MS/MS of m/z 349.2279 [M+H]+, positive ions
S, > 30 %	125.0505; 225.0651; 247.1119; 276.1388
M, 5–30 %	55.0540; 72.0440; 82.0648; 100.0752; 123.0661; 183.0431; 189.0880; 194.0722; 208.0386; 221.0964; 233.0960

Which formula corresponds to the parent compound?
C23H28N2O
MS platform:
Orbitrap ID-X
CE:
NCE 45%
